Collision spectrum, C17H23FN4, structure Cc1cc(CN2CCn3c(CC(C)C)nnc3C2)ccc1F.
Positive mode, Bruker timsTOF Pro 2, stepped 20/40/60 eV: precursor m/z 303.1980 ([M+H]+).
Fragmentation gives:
**high** 123.0609 [C8H8F+], 303.1990 [C17H24FN4+]
**mid** 77.0388 [C6H5+], 103.0545 [C8H7+], 152.1186 [C8H14N3+]
**low** 97.0451 [C6H6F+], 111.0790 [C5H9N3+], 137.0845 [C6H9N4+], 179.1296 [C9H15N4+]
